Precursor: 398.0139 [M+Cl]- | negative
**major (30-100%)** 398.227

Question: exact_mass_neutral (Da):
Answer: 363.0444
Question: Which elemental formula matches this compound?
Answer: C16H14ClN3O3S
Question: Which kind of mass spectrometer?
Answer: Orbitrap ID-X
Question: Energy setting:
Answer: NCE 20%
